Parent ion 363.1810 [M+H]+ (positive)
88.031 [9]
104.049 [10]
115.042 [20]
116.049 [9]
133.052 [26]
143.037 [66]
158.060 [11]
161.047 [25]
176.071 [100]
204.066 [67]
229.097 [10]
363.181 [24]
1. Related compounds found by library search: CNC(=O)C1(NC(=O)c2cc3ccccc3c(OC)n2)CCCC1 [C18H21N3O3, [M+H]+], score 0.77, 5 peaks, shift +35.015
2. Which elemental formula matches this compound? C21H22N4O2
3. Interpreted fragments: 158.060 C10H8NO+, 143.037 C9H5NO+, 115.042 C8H5N+
4. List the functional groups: amide, methoxy, benzene ring, pyridine, piperazine
5. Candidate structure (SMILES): COc1nc(C(=O)N2CCN(c3cnccc3C)CC2)cc2ccccc12
6. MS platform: Orbitrap ID-X, MSn scans merged into one pseudo-MS2
7. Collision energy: NCE 20/30/40/60 merged
